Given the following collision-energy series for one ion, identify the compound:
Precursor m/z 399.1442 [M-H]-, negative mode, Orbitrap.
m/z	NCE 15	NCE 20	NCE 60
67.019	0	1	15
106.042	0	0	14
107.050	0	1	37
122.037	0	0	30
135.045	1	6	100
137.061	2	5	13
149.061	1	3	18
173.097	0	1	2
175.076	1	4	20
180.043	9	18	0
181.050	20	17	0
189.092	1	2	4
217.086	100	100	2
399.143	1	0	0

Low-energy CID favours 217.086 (C13H13O3-), whereas high-energy CID favours 135.045 (C8H7O2-).
- Determine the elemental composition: C22H24O7
- Any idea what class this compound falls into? Azaphilones
- Report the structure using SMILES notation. CC=CC1=CC2=C(CO1)C(=O)C(C)(OC(=O)c1c(C)cc(O)cc1OC)C(O)C2
- Which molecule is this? Kasanosin C
